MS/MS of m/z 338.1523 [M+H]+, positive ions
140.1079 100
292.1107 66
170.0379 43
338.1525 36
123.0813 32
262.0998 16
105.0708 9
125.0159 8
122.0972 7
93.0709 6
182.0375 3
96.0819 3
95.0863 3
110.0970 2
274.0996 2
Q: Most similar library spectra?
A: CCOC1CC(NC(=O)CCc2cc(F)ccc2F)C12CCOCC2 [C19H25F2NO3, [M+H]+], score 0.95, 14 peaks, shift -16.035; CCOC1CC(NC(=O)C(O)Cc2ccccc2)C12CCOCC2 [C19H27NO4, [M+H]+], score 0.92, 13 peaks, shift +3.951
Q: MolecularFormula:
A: C18H24ClNO3
Q: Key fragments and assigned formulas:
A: 292.1107 C16H19ClNO2+, 262.0998 C15H17ClNO+, 170.0379 C8H9ClNO+, 140.1079 C8H14NO+, 125.0159 C7H6Cl+, 123.0813 C8H11O+, 122.0972 C8H12N+, 105.0708 C8H9+
Q: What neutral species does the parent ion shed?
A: C2H6O (ethanol) to 292.1107
Q: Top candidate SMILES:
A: C(=O)(Cc1ccccc1Cl)NC1CC(OCC)C12CCOCC2
Q: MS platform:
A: Bruker timsTOF Pro 2
Q: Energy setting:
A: 20 eV
Q: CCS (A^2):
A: 175.2
